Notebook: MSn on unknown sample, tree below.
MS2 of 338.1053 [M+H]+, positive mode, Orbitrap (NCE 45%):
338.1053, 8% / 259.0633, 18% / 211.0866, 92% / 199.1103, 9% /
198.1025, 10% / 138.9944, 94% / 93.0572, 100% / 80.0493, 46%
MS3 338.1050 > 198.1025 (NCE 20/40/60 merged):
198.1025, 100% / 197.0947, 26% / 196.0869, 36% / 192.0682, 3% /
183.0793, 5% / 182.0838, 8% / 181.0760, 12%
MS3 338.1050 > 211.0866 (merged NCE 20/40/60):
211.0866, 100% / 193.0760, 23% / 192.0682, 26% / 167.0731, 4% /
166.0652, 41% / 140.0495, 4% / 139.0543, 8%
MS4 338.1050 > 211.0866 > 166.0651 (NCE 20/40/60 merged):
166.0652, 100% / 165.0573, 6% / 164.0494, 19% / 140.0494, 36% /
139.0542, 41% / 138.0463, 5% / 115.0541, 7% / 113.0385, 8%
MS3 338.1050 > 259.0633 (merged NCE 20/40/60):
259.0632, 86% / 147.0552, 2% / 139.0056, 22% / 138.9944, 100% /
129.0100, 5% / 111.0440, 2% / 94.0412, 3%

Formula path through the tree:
C19H17ClN3O+ -(C7H5ClO)-> C12H12N3+
C19H17ClN3O+ -(C6H6ClN)-> C13H11N2O+ -(CH3NO)-> C12H8N+
C19H17ClN3O+ -(C5H5N)-> C14H12ClN2O+
Formula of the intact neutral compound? C19H16ClN3O
Top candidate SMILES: O=C(Nc1cccc(NCc2ccncc2)c1)c1ccccc1Cl
Compound: 2-chloro-N-{3-[(4-pyridinylmethyl)amino]phenyl}benzamide
